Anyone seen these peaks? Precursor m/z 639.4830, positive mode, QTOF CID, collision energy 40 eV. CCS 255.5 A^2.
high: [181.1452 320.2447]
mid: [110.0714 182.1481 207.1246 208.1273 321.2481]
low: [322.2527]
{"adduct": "[2M+H]+", "neutral_mass": "319.2372", "formula": "C17H29N5O", "groups": "urea", "smiles": "CCC1(CNC(=O)NC(c2nnc3n2CCC3)C(C)C)CCC1", "name": "3-[(1-ethylcyclobutyl)methyl]-1-(2-methyl-1-{5H,6H,7H-pyrrolo[2,1-c][1,2,4]triazol-3-yl}propyl)urea"}
